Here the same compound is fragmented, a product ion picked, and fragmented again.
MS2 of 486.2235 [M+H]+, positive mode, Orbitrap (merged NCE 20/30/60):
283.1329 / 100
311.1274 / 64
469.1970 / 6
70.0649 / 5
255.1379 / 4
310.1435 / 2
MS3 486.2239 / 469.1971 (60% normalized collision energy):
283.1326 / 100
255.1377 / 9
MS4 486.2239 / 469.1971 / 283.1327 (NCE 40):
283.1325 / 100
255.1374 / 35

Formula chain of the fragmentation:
C25H32N3O7+, minus H3N gives C25H29N2O7+, minus C7H10N2O4 gives C18H19O3+
FORMULA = C25H31N3O7
SMILES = Cc1c(CC(=O)NC(CCCNC(N)=O)C(=O)O)c(=O)oc2c(C)c3occ(C(C)(C)C)c3cc12
NAME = EiM07-29236
